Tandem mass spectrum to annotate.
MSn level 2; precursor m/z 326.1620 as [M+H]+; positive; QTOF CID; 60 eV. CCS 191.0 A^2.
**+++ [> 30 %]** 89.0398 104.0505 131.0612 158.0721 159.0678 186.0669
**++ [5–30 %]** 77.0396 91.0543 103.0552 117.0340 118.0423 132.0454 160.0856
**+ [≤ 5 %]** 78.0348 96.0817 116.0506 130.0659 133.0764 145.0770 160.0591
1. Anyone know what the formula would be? C17H19N5O2
2. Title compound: (4aR,7aS)-1-[2-methyl-4-(1H-1,2,4-triazol-1-yl)benzoyl]-octahydro-1H-pyrrolo[3,4-b]pyridin-5-one
3. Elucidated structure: n1cncn1-c1ccc(C(=O)N2CCCC3C(=O)NCC32)c(C)c1
